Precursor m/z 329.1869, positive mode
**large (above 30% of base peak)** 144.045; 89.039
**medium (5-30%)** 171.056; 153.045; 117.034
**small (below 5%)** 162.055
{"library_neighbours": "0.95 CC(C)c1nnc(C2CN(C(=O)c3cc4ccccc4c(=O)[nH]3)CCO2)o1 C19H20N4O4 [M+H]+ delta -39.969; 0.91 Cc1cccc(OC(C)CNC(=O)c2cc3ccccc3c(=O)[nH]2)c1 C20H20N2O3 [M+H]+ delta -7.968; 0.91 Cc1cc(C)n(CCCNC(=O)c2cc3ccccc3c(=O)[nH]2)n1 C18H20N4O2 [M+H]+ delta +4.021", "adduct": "[M+H]+", "formula": "C19H24N2O3", "fragments": "171.056 C10H7N2O+; 153.045 C10H5N2+; 144.045 C9H6NO+", "smiles": "CC1CCCCC1OCCNC(=O)c1cc2ccccc2c(=O)[nH]1", "instrument": "Bruker timsTOF Pro 2", "collision_energy": "60 eV", "ccs": "183.1"}
